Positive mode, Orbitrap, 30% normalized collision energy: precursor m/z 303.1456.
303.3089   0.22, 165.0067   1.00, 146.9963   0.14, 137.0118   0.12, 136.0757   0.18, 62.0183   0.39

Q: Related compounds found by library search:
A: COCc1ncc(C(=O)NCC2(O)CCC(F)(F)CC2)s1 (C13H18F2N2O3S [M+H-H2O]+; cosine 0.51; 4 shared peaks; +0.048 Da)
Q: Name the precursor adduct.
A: [M+H-H2O]+
Q: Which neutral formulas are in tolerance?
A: C15H26ClFN2S (-0.1 ppm), C15H20N4O4 (+1.4 ppm), C16H16N8 (-2.8 ppm), C13H25N2O5P (-3.8 ppm), C9H21N8O3P (+4.6 ppm); 17 CHNOPSFCl formulas within 5 ppm
Q: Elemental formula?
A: C15H20N4O4
Q: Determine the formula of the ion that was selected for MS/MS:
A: C15H19N4O3+
